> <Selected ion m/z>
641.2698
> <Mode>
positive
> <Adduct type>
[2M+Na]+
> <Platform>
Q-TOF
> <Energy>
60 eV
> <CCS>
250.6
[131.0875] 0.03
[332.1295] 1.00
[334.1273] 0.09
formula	C16H23NO3S
precursor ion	C32H46N2NaO6S2+
fragments	332.1295 C16H23NNaO3S+
smiles	Cc1ccccc1C1CC(C)N(C(=O)CCS(C)(=O)=O)C1
